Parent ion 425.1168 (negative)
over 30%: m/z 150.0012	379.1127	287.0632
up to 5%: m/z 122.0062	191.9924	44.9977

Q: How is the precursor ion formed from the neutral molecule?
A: [M+HCOO]-
Q: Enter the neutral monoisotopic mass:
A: 380.1195
Q: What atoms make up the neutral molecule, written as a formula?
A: C21H20N2O3S
Q: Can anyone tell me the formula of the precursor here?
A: C22H21N2O5S-
Q: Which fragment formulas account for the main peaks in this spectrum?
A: 150.0012 C7H4NOS-; 122.0062 C6H4NS-
Q: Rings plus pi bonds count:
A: 13
Q: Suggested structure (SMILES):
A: c1cc(OCC(=O)Nc2ccc(SCc3cccnc3)cc2)ccc1OC
Q: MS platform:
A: Orbitrap ID-X
Q: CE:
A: NCE 15/20/60 merged
